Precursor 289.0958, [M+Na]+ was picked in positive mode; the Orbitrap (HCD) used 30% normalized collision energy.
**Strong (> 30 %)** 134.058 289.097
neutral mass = 266.1067
precursor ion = C13H15FN2NaO3+
fragments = 134.058 C6H9NNaO+
formula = C13H15FN2O3
rdbe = 7
groups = carboxylic acid; urea; benzene ring; piperidine; aryl fluoride
smiles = C1CC(C(=O)O)CN(C(=O)Nc2ccccc2F)C1
